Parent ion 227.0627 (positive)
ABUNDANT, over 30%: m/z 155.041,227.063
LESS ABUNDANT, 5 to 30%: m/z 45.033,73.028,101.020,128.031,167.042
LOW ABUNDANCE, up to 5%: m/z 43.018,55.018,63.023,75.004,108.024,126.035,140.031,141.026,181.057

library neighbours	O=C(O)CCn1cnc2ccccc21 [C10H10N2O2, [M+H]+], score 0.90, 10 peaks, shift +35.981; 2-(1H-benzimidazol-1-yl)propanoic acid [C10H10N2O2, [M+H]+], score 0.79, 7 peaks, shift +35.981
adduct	[M+H]+
candidate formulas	C10H8F2N2O2 (+0.2 ppm), C15H11Cl (+2.2 ppm), C12H12ClFO (-2.9 ppm); 8 CHNOPSFCl formulas within 5 ppm
formula	C10H8F2N2O2
fragments	167.042 C8H5F2N2+, 155.041 C7H5F2N2+, 73.028 C3H5O2+
smiles	OC(=O)CCn1cnc2cc(F)c(F)cc21
instrument	Orbitrap ID-X, MSn scans merged into one pseudo-MS2
collision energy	stepped or merged NCE 20/40/45/60
